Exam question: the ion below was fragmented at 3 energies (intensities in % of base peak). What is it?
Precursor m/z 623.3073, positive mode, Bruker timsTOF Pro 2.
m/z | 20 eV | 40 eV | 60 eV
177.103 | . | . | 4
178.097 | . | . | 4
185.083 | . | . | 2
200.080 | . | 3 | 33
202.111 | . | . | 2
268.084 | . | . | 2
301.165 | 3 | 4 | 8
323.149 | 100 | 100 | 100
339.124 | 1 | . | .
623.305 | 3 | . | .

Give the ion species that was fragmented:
[2M+Na]+
Which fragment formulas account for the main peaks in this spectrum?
323.149 C16H20N4NaO2+; 200.080 C9H11N3NaO+
Assigned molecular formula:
C16H20N4O2
Which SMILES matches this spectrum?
C=CCN1CCC(n2nc(CC)c(CC)c(C#N)c2=O)C1=O
